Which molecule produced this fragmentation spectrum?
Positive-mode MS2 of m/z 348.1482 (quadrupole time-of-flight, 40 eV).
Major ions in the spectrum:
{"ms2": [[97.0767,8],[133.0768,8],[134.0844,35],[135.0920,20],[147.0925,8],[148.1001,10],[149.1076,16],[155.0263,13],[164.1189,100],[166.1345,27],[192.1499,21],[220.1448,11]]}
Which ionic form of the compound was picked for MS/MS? [M+H]+
Composition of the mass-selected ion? C18H23ClN3O2+
For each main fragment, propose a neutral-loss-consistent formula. 192.1499 C11H18N3+, 166.1345 C9H16N3+, 164.1189 C9H14N3+, 135.0920 C8H11N2+, 134.0844 C8H10N2+
Interpret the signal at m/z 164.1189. C9H14N3+
What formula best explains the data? C18H22ClN3O2
Detected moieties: amide, benzene ring, piperidine, pyrazole, aryl chloride
Structure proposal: Cc1cc(C2CCCN(C(=O)C(C)Oc3ccccc3Cl)C2)n[nH]1
